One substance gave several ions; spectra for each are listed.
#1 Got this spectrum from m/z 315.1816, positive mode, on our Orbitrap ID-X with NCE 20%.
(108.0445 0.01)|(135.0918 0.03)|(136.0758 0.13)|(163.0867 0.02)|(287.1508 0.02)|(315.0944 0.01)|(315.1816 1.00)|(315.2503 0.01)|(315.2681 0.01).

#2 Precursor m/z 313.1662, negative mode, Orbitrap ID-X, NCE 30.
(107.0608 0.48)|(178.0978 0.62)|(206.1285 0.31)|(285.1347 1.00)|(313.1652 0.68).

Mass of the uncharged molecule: 314.1743 from 315.1816 as [M+H]+, 314.1735 from 313.1662 as [M-H]-.
Q: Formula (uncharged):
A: C17H22N4O2
Q: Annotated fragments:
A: from the [M-H]- precursor, 285.1347 C15H17N4O2-, 178.0978 C9H12N3O-, 107.0608 C6H7N2-
Q: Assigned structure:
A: CCOc1ncccc1CNC(=O)C1CCc2nc(C)[nH]c2C1
